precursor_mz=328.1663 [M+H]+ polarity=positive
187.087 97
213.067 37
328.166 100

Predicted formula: C18H21N3O3. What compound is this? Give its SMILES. O=C(Nc1ccnc(Oc2ccccc2)c1)NC1CCC(O)CC1. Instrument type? Bruker timsTOF Pro 2. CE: 20 eV. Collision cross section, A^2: 187.9.
